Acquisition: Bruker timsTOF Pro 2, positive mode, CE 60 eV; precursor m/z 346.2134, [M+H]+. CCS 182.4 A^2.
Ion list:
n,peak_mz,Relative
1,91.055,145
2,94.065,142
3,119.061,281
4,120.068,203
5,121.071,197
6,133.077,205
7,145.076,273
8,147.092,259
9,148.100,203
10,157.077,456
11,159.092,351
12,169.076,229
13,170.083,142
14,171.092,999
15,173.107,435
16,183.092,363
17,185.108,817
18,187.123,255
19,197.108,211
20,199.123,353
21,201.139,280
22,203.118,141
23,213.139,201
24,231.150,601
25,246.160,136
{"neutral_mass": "345.2052", "precursor_ion": "C19H28N3O3+", "fragments": "231.150 C14H19N2O+, 199.123 C13H15N2+, 185.108 C12H13N2+, 183.092 C12H11N2+, 173.107 C11H13N2+, 171.092 C11H11N2+, 159.092 C10H11N2+, 157.077 C10H9N2+", "formula": "C19H27N3O3", "rdbe": "8", "groups": "carbamate; piperidine; pyrimidine", "smiles": "n1c(C2CCOCC2)ccnc1C1CCN(C(=O)OCC2CC2)CC1"}
